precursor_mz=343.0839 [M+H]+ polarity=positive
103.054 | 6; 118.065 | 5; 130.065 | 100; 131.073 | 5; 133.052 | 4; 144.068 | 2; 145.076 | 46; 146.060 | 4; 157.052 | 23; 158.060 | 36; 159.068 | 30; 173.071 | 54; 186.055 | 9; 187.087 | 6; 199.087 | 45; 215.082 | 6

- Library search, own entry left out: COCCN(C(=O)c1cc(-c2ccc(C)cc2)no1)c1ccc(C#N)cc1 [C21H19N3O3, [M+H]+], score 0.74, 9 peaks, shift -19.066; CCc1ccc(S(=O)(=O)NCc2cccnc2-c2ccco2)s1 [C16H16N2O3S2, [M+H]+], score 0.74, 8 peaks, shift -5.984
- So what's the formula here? C18H15ClN2O3
- Fragment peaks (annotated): 173.071 C10H9N2O+; 145.076 C9H9N2+; 130.065 C9H8N+
- Please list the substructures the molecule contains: amide, benzene ring, pyridine, furan, aryl chloride
- Best-matching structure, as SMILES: O=C(COc1ccc(Cl)cc1)NCc1cccnc1-c1ccco1
- Instrument: Orbitrap ID-X
- Collision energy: 60% (normalized)
